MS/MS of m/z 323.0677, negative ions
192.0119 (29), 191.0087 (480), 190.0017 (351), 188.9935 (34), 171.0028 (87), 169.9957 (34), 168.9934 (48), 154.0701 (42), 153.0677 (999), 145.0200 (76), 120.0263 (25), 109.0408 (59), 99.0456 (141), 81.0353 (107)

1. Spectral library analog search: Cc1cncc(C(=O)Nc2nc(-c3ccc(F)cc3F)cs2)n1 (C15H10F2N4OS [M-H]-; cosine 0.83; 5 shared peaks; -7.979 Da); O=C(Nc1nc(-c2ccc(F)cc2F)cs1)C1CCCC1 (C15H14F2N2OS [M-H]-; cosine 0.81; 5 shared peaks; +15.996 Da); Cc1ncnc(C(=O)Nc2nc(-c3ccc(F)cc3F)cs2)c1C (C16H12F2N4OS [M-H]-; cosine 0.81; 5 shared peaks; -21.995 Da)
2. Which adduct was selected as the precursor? [M-H]-
3. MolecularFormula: C15H14F2N2O2S
4. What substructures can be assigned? amide; benzene ring; thiazole; aryl fluoride
5. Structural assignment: CC1CC(C(=O)Nc2nc(-c3cc(F)ccc3F)cs2)CO1
6. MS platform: Bruker timsTOF Pro 2
7. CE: 60 eV
8. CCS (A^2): 175.8
